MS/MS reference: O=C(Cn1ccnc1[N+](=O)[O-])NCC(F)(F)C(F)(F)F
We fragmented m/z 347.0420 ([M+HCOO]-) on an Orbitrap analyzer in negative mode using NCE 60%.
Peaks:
# STRONG (30-100%)
125.0465 [C4H5N4O-] / 112.0149 [C3H2N3O2-] / 96.0201 [C3H2N3O-] / 45.9931 [NO2-]
